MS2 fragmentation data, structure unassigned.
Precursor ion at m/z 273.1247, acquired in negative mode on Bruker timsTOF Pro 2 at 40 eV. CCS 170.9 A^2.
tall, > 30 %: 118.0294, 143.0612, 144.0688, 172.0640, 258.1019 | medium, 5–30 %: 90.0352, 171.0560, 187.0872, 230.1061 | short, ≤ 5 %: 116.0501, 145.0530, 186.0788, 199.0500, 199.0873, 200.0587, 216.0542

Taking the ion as [M-H]-, the neutral mass is 273.1247 + 1.0073 = 274.1320 Da.
Candidates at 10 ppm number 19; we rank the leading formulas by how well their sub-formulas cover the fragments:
C15H18N2O3 +0.9 ppm, 89%
C8H15FN8O2 +6.5 ppm, 89%
C9H19N6O2P +4.6 ppm, 77%
Coverage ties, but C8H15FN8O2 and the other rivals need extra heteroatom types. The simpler C15H18N2O3 is right (+0.9 ppm; RDBE 8).
Main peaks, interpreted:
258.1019 C14H14N2O3-, loss of a methyl radical (CH3)
230.1061 C13H14N2O2-, loss of C2H3O
187.0872 C11H11N2O-, loss of C4H6O2
186.0788 C11H10N2O-, loss of C4H7O2
172.0640 C10H8N2O-, loss of C5H9O2
171.0560 C10H7N2O-, loss of C5H10O2
143.0612 C9H7N2-, loss of C6H10O3
The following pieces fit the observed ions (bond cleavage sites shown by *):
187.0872 *c1nc(-c2cccc(OC)c2)[nH]c1C
186.0788 *c1nc(-c2cccc(OC)c2)[nH]c1C
Our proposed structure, CCCOC(=O)c1nc(-c2cccc(OC)c2)[nH]c1C, matches the formula C15H18N2O3.
